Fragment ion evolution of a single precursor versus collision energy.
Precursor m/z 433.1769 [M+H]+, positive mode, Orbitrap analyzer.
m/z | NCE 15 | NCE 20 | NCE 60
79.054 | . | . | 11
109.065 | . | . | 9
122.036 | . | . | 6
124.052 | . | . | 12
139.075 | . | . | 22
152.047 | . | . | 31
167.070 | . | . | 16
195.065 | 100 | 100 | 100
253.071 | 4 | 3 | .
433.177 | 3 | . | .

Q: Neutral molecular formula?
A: C22H25FN2O6
Q: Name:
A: 2-[4-(2-FLUOROPHENYL)PIPERAZIN-1-YL]-2-OXOETHYL 3,4,5-TRIMETHOXYBENZOATE
Q: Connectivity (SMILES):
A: COc1cc(C(=O)OCC(=O)N2CCN(c3ccccc3F)CC2)cc(OC)c1OC
